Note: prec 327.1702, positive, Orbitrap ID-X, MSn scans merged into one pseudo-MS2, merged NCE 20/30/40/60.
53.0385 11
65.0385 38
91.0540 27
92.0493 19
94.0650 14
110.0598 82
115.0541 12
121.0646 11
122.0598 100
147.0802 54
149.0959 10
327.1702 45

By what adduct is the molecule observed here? [M+H]+
Chemical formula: C19H22N2O3
Q: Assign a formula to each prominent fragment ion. 147.0802 C10H11O+; 122.0598 C7H8NO+; 110.0598 C6H8NO+
Identified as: 1-(4-METHOXYPHENYL)-N-[(2-METHOXYPYRIDIN-3-YL)METHYL]-N-METHYLCYCLOPROPANE-1-CARBOXAMIDE
Translate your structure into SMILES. COc1ccc(C2(C(=O)N(C)Cc3cccnc3OC)CC2)cc1
